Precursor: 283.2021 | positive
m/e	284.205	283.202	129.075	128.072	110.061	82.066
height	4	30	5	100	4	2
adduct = [M+H]+
neutral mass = 282.1943
formula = C15H26N2O3
smiles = CC1CCC(N(C)C(=O)CN2CCC(C(=O)O)C2)CC1
instrument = Bruker timsTOF Pro 2
collision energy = 20/40/60 eV combined
ccs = 174.0
